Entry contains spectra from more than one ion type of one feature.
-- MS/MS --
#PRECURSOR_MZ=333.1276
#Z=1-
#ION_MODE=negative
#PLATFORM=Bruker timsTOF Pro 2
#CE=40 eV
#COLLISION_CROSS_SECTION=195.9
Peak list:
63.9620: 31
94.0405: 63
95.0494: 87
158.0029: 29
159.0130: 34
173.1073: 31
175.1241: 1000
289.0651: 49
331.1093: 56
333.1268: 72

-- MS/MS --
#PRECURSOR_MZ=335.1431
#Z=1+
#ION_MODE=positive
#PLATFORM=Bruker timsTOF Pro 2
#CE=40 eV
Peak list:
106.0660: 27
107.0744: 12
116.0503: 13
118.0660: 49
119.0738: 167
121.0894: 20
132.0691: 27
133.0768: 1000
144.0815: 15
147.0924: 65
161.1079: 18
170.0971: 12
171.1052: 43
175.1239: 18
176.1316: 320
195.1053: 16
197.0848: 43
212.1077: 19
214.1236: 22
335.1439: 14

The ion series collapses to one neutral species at 334.1349 from 333.1276 as [M-H]-, 334.1358 from 335.1431 as [M+H]+.
- Candidate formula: C17H22N2O3S
- Give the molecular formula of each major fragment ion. from the [M-H]- precursor, 289.0651 C14H13N2O3S-, 175.1241 C11H15N2-, 159.0130 C6H7O3S-, 95.0494 C6H7O-, 94.0405 C6H6O-
- Suggested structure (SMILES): CCCN1Cc2cccc(NS(=O)(=O)c3cc(C)oc3C)c2C1
